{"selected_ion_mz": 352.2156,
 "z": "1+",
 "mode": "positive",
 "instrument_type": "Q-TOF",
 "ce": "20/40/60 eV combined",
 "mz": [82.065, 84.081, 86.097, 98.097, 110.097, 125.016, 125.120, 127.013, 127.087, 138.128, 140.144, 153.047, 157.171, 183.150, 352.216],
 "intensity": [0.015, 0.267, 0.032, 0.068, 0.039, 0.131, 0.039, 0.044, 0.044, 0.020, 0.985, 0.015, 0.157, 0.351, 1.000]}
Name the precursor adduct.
[M+H]+
Neutral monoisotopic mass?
351.2077
The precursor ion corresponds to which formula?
C19H31ClN3O+
Peak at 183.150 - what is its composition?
C10H19N2O+
Neutral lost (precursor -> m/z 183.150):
C9H12ClN
Neutral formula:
C19H30ClN3O
What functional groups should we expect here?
tertiary amine; urea; benzene ring; piperidine; aryl chloride
Which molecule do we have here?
1-[1-(4-chlorophenyl)propan-2-yl]-3-[1-(2-methylpropyl)piperidin-4-yl]urea
Candidate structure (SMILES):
CC(C)CN1CCC(NC(=O)NC(C)Cc2ccc(Cl)cc2)CC1
